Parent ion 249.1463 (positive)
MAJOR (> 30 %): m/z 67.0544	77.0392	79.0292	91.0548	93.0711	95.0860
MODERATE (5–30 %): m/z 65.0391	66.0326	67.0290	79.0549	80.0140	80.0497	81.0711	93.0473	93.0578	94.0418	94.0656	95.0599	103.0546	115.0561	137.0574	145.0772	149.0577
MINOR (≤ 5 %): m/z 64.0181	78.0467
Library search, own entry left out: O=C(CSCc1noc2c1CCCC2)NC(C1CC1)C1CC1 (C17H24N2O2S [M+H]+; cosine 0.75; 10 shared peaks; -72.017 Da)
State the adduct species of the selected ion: [M+H]+
Exact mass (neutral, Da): 248.1386
Elemental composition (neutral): C11H16N6O
Precursor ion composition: C11H17N6O+
Annotated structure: OC1(CNc2ccc3nnnn3n2)CCCCC1
Which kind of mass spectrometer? Bruker timsTOF Pro 2
Which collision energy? 60 eV
CCS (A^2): 161.4
